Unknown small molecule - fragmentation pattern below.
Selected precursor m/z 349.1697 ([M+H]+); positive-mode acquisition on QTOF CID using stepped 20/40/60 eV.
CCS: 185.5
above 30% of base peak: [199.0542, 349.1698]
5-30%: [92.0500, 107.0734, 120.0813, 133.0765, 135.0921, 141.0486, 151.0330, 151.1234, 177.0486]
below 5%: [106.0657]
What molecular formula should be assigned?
C17H24N4O2S
Structure, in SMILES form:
Cc1cccnc1CCNS(=O)(=O)c1cn(C)nc1C1CCCC1
Name:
3-cyclopentyl-1-methyl-N-[2-(3-methylpyridin-2-yl)ethyl]-1H-pyrazole-4-sulfonamide
